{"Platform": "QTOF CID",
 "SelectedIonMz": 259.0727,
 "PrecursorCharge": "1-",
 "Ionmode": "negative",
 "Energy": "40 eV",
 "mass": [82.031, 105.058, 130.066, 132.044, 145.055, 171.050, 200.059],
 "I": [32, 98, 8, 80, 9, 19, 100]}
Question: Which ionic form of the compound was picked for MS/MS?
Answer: [M-H]-
Question: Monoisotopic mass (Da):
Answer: 260.0797
Question: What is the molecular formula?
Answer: C13H12N2O4
Question: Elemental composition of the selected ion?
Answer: C13H11N2O4-
Question: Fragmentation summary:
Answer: 200.059 C11H8N2O2-, 145.055 C9H7NO-, 132.044 C8H6NO-, 105.058 C7H7N-, 82.031 C4H4NO-
Question: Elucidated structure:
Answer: Cc1cc(C(=O)Nc2ccc(C)c(C(=O)O)c2)on1
